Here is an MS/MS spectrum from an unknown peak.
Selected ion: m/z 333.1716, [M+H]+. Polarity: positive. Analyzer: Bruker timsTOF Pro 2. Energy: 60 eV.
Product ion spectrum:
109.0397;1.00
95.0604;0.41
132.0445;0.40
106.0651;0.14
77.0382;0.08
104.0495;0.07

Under [M+H]+, neutral M equals 333.1716 - 1.0073 = 332.1643 Da.
Candidate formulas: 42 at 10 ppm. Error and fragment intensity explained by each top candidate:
C12H22ClFN8 +1.0 ppm, 100%
C20H20N4O +1.8 ppm, 100%
C13H17FN10 +6.5 ppm, 100%
Although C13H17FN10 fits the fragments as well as C20H20N4O does, the formula is C20H20N4O (+1.8 ppm, RDBE 13).
Peak-by-peak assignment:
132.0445 C8H6NO+, loss of C12H15N3
109.0397 C5H5N2O+, loss of C15H16N2
106.0651 C7H8N+, loss of C13H13N3O
104.0495 C7H6N+, loss of C13H15N3O
77.0382 C6H5+, loss of C14H16N4O; phenyl
Solution: N-{2-[(2,3-dihydro-1H-indol-1-yl)methyl]phenyl}-3-methyl-1H-pyrazole-5-carboxamide (C20H20N4O), SMILES Cc1cc(C(=O)Nc2ccccc2CN2CCc3ccccc32)[nH]n1.
